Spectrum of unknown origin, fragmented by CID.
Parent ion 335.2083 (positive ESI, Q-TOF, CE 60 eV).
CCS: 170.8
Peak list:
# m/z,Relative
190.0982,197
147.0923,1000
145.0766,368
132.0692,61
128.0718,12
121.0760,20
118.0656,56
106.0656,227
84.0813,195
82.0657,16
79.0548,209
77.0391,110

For [M+H]+ the neutral molecule weighs 335.2083 - 1.0073 = 334.2010.
formula_candidates=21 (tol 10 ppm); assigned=C17H26N4O3; error=+1.6 ppm; rdbe=7
Which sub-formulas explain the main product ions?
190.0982 C10H12N3O+, loss of C7H15NO2
147.0923 C9H11N2+, loss of C8H16N2O3
145.0766 C9H9N2+, loss of C8H18N2O3
132.0692 C8H8N2+, loss of C9H19N2O3
106.0656 C7H8N+, loss of C10H19N3O3
84.0813 C5H10N+, loss of C12H17N3O3; tetrahydropyridinium (piperidine type)
79.0548 C6H7+, loss of C11H20N4O3
The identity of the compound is Cc1ncc2c(n1)CCC(NC(=O)N1CCCC(OCCO)C1)C2, formula C17H26N4O3.
